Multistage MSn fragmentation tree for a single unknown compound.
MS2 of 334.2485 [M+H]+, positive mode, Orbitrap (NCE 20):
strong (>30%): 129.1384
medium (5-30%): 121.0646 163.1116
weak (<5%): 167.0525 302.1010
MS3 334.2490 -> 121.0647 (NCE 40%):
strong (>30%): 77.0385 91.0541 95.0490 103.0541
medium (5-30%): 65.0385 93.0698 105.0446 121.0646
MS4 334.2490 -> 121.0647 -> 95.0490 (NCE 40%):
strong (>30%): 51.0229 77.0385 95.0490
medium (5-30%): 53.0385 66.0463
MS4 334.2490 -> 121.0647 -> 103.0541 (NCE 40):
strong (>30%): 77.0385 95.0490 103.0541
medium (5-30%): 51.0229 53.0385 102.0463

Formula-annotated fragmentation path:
C19H32N3O2+ -(C11H23N3O)-> C8H9O+ -(C2H2)-> C6H7O+
C19H32N3O2+ -(C11H23N3O)-> C8H9O+ -(H2O)-> C8H7+
Formula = C19H31N3O2
Smiles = CC(C)Oc1ccc(C(C)NC(=O)N2CCN(C(C)C)CC2)cc1
